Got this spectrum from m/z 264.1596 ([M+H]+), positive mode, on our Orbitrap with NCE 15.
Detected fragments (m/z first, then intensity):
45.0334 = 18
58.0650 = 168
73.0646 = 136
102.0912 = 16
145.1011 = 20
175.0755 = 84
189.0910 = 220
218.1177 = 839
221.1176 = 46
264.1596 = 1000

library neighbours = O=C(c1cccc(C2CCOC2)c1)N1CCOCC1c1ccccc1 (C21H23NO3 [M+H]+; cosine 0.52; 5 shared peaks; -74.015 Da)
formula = C15H21NO3
neutral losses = C2H6O (ethanol) to 218.1177
smiles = COC(=O)c1ccc(C2CC(OCC)CCN2)cc1
